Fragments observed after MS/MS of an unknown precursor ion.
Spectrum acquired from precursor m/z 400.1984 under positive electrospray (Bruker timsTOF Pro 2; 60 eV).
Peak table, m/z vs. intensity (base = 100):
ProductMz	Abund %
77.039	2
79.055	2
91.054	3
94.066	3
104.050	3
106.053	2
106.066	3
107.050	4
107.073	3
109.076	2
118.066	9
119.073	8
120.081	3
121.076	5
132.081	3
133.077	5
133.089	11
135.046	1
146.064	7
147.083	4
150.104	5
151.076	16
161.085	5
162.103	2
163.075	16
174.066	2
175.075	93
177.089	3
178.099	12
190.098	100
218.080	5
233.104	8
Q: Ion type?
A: [M+H]+
Q: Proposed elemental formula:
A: C20H25N5O4
Q: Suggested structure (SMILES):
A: c12c(C)c(CNC(=O)NCc3ccc(OC)c(OC)c3)c(C)nc1n(C)[nH]c2=O
